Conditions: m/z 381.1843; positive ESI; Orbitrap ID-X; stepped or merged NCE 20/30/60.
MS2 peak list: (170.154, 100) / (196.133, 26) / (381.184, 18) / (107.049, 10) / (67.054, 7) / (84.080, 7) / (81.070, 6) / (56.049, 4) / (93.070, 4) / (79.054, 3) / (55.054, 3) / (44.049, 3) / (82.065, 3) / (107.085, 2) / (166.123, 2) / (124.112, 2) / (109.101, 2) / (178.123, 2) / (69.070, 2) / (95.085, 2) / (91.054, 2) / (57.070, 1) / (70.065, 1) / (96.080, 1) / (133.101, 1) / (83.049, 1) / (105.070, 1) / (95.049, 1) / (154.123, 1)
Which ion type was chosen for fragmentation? [M+H]+. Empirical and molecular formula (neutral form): C19H28N2O4S. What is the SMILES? CS(=O)(=O)c1ccc(CNC(=O)N2CCC(C3CCOCC3)CC2)cc1.
